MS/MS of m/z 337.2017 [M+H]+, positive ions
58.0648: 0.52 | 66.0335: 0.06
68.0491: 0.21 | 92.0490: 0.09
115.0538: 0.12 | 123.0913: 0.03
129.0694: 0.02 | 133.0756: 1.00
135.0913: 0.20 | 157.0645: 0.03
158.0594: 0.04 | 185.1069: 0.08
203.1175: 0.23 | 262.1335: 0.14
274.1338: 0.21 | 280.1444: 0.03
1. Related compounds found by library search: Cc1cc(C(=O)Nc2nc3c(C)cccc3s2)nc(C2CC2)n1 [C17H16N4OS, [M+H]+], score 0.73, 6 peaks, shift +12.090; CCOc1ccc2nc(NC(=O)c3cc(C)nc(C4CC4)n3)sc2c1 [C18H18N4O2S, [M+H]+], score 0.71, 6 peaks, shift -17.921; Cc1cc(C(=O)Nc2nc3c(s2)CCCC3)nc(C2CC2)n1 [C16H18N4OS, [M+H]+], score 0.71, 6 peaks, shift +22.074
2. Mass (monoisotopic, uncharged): 336.1950
3. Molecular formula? C20H24N4O
4. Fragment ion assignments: 203.1175 C12H15N2O+, 133.0756 C8H9N2+, 58.0648 C3H8N+
5. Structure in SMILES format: c1(C2CC2)nc(C)cc(C(=O)Nc2cccc3c2CCN(CC)C3)n1
6. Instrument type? Orbitrap ID-X
7. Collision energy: NCE 60%
